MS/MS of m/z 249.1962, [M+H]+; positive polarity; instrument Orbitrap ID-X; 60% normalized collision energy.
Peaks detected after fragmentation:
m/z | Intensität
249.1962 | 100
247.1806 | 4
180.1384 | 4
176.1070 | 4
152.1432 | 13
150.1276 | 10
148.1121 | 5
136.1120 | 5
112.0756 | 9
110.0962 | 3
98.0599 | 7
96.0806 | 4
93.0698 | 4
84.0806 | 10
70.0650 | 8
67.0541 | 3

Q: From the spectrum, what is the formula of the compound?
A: C15H24N2O
Q: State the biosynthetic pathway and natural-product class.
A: Alkaloids > Lysine alkaloids > Quinolizidine alkaloids
Q: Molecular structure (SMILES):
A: O=C1CCCC2C3CCCN4CCCC(CN12)C34
Q: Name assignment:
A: Sophoridine
Q: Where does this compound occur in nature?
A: Sophora flavescens, Sophora alopecuroides, Sophora tonkinensis and others
